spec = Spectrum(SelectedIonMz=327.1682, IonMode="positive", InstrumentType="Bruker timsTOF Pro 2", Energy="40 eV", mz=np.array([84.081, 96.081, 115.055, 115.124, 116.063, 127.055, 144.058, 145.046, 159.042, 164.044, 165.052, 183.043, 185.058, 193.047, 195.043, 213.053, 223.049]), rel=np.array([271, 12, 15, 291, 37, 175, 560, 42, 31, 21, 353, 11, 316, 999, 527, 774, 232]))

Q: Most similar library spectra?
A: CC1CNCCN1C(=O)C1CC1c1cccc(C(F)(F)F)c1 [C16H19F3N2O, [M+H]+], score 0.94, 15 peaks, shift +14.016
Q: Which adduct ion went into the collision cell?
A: [M+H]+
Q: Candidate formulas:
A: C17H21F3N2O (+1.0 ppm), C14H22F4N2O2 (-2.5 ppm), C17H27ClN2S (+7.9 ppm), C13H28Cl2N4O (-9.5 ppm), C15H29ClFO2P (+9.7 ppm); 39 CHNOPSFCl formulas within 10 ppm
Q: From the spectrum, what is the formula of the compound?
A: C17H21F3N2O
Q: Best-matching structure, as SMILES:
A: CNCC1CCN(C(=O)C2CC2c2cccc(C(F)(F)F)c2)C1
